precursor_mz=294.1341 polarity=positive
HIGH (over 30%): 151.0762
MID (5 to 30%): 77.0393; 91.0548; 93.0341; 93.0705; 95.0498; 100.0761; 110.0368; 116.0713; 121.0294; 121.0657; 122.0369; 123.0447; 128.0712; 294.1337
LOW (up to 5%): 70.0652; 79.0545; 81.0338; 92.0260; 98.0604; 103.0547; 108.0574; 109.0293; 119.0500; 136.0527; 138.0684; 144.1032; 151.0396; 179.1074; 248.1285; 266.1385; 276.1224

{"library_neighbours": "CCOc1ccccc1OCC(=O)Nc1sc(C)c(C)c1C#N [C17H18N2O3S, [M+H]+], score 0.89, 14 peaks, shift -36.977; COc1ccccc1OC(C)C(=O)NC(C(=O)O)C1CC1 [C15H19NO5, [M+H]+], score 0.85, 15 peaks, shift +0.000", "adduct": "[M+H]+", "candidate_formulas": "C15H19NO5 (+1.7 ppm), C8H17ClFN9 (-3.8 ppm), C16H20FNOS (+6.3 ppm), C8H16FN7O4 (+7.0 ppm); 22 CHNOPSFCl formulas within 10 ppm", "formula": "C15H19NO5", "fragments": "151.0762 C9H11O2+; 128.0712 C6H10NO2+; 123.0447 C7H7O2+; 122.0369 C7H6O2+; 121.0657 C8H9O+; 121.0294 C7H5O2+; 95.0498 C6H7O+; 77.0393 C6H5+", "smiles": "CCOc1ccccc1OCC(=O)N(CC(=O)O)C1CC1", "name": "2-[N-cyclopropyl-2-(2-ethoxyphenoxy)acetamido]acetic acid", "instrument": "Bruker timsTOF Pro 2", "collision_energy": "stepped 20/40/60 eV", "ccs": "165.4"}
